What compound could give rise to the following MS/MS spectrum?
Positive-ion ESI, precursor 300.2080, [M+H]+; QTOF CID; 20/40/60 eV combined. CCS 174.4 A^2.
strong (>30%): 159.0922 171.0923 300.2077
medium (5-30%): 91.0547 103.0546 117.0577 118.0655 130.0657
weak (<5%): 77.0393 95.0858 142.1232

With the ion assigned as [M+H]+, the free molecule has mass 300.2080 - 1.0073 = 299.2007.
Tolerance 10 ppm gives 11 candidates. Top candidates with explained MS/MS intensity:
C18H25N3O +3.2 ppm, 98%
C8H23F2N9O +4.5 ppm, 20%
C11H22FN9 +8.4 ppm, 31%
Going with C18H25N3O here - most fragments fit it, +3.2 ppm off, RDBE 8.
Assigned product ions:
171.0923 C11H11N2+, loss of C7H15NO
159.0922 C10H11N2+, loss of C8H15NO
91.0547 C7H7+, loss of C11H19N3O
Give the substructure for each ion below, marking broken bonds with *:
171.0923 *Cc1cnc(C)n1-c1ccccc1
159.0922 *c1cnc(C)n1-c1ccccc1
Output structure Cc1ncc(CNC2CCCC2(C)CO)n1-c1ccccc1, formula C18H25N3O.
